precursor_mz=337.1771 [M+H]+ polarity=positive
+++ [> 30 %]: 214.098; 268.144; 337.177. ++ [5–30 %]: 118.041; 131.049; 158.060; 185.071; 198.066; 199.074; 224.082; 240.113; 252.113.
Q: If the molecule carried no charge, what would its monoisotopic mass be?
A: 336.1699
Q: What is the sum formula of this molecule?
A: C18H20N6O
Q: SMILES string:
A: COc1ccccc1-c1ccc(N2CCC(n3ccnn3)CC2)nn1
Q: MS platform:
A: Orbitrap ID-X, MSn scans merged into one pseudo-MS2
Q: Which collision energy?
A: merged NCE 20/30/40/60
